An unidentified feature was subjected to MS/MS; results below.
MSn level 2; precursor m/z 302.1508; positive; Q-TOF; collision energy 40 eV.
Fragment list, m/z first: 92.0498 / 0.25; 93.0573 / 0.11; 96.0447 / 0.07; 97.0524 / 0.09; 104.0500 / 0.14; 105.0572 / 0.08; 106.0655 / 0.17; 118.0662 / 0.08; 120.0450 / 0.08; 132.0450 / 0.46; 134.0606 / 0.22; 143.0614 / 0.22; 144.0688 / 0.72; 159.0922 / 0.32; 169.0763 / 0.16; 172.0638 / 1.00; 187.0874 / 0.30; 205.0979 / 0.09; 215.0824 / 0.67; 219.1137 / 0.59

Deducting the [M+H]+ adduct from the precursor gives 302.1508 - 1.0073 = 301.1435 Da.
There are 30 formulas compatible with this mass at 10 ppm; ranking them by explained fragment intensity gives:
C16H19N3O3 +2.9 ppm, 100%
C10H20N7O2P +6.4 ppm, 96%
C9H16FN9O2 +8.1 ppm, 96%
C9H19N9OS +0.7 ppm, 66%
Assigned: C16H19N3O3; ppm error +2.9; rings + double bonds 9.
Fragment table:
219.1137 C12H15N2O2+, loss of C4H5NO
215.0824 C12H11N2O2+, loss of morpholine (C4H9NO)
187.0874 C11H11N2O+, loss of C5H9NO2
172.0638 C10H8N2O+, loss of C6H12NO2
159.0922 C10H11N2+, loss of C6H9NO3
144.0688 C9H8N2+, loss of C7H12NO3
132.0450 C8H6NO+, loss of C8H14N2O2
These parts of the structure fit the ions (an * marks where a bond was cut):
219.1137 *CNc1cccc(C(=O)N2CCOCC2)c1
215.0824 *C(=O)c1cccc(NCc2cc(C)on2)c1
187.0874 *c1cccc(NCc2cc(C)on2)c1
172.0638 *c1cccc(NCc2cc(*)on2)c1
Structure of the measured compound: N-[(5-methyl-1,2-oxazol-3-yl)methyl]-3-(morpholine-4-carbonyl)aniline, C16H19N3O3, Cc1cc(CNc2cccc(C(=O)N3CCOCC3)c2)no1.
